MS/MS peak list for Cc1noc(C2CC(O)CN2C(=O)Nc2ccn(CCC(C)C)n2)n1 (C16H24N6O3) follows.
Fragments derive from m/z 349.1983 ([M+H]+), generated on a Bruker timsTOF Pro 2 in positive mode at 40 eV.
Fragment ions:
[86.060=1000 "C4H8NO+";180.114=845 "C9H14N3O+";110.035=571 "C4H4N3O+";83.024=347 "C3H3N2O+";68.050=179 "C4H6N+";111.056=177 "C5H7N2O+";196.072=41 "C8H10N3O3+";71.085=36 "C5H11+";168.077=22 "C7H10N3O2+"]
CCS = 188.4
